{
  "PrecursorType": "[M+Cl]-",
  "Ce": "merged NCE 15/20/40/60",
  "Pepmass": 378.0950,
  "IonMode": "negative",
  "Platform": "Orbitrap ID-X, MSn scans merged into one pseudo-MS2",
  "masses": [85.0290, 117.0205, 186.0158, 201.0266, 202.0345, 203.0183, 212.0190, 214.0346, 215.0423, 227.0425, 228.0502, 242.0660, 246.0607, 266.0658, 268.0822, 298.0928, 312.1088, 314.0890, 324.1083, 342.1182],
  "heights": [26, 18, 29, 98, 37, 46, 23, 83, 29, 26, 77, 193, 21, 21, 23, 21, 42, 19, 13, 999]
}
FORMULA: C14H16F3N5O2
SMILES: FC(F)(F)c1nc(N2CCOC3(CCCOC3)C2)c2[nH]cnc2n1
